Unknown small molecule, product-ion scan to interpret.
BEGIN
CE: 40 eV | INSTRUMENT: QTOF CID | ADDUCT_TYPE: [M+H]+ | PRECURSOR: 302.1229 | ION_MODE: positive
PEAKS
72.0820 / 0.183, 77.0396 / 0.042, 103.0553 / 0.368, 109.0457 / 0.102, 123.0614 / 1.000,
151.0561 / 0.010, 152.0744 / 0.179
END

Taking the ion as [M+H]+, the neutral mass is 302.1229 - 1.0073 = 301.1156 Da.
34 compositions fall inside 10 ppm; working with C14H20FNO3S (+2.8 ppm; RDBE 5).
Identify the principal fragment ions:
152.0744 C5H14NO2S+, loss of C9H7FO
123.0614 C8H8F+, loss of C6H13NO3S
109.0457 C7H6F+, loss of C7H15NO3S; fluorobenzyl
72.0820 C4H10N+, loss of C10H11FO3S
Parts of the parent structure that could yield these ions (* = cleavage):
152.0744 *NCC(C)(C)S(C)(=O)=O
123.0614 *CCc1cccc(F)c1
109.0457 *Cc1cccc(F)c1
72.0820 *NCC(*)(C)C
Verdict: CC(C)(CNC(=O)CCc1cccc(F)c1)S(C)(=O)=O (formula C14H20FNO3S).
